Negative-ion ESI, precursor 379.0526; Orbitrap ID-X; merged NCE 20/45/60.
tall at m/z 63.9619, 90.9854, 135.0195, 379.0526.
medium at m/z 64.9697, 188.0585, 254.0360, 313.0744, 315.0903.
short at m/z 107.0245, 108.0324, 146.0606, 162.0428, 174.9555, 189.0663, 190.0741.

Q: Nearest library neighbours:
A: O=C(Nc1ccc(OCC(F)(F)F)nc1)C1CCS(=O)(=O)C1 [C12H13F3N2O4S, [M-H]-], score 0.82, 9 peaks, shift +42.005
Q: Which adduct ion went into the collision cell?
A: [M-H]-
Q: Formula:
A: C17H17ClN2O4S
Q: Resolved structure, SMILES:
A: O=C(Nc1ccc(=O)n(Cc2ccccc2Cl)c1)C1CCS(=O)(=O)C1
